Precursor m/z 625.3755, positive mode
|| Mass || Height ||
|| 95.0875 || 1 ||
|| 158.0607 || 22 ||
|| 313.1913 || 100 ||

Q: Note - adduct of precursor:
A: [2M+H]+
Q: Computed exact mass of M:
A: 312.1838
Q: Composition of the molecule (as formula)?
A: C19H24N2O2
Q: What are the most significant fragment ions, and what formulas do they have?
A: 313.1913 C19H25N2O2+, 158.0607 C10H8NO+
Q: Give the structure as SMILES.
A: Cn1ccc2ccc(C(=O)N3CCOCC3CC3CCC3)cc21
Q: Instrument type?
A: Bruker timsTOF Pro 2
Q: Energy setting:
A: 40 eV
Q: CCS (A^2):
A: 250.7
